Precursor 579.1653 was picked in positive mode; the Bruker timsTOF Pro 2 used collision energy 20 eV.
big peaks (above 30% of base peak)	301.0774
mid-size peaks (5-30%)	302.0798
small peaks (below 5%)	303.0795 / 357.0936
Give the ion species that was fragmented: [2M+Na]+. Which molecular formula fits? C11H13F3N2O3.
